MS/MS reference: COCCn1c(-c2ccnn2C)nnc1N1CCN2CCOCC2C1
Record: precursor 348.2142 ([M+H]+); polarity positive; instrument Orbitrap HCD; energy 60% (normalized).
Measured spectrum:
{59.049, 100.0} {70.065, 19.2}
{88.075, 8.8} {100.075, 9.5}
{191.104, 35.1} {203.103, 8.7}
{277.166, 11.4} {290.172, 8.2}
